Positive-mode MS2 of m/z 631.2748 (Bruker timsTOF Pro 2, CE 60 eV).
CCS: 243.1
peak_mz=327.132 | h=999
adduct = [2M+Na]+
formula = C16H20N2O4
fragments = 327.132 C16H20N2NaO4+
